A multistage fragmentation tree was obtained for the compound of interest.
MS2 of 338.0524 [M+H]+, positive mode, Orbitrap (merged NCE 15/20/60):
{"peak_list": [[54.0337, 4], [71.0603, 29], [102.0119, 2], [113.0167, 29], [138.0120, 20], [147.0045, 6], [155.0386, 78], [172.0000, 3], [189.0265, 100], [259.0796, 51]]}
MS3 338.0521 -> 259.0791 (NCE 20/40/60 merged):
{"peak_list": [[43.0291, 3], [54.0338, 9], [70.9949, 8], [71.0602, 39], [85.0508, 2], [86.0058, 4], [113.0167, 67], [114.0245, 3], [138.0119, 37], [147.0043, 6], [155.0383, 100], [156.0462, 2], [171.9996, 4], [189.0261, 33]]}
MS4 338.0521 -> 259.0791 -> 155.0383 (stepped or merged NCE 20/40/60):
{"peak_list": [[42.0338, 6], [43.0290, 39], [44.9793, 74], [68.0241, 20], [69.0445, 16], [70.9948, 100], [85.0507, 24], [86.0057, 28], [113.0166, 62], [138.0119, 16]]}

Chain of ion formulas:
C8H16N7O2S3+ -(HNO2S)-> C8H15N6S2+ -(C3H8N2S)-> C5H7N4S+
{"formula": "C8H15N7O2S3", "smiles": "NC(N)=Nc1nc(CSCCC(N)=NS(N)(=O)=O)cs1", "name": "famotidine"}
